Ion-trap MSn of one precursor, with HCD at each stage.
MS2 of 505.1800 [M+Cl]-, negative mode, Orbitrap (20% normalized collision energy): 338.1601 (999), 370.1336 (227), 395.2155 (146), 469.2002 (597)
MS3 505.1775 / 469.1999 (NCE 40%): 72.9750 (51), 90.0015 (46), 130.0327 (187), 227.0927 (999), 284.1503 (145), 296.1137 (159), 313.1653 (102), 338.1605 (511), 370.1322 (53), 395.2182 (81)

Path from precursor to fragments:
C23H30ClN6O3S-, minus ClH gives C23H29N6O3S-
1. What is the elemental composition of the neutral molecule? C23H30N6O3S
2. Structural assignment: CCCn1c(=O)c2ccc(C(=O)NC3CCCC3)cc2n2c(SCC(=O)NC(C)C)nnc12
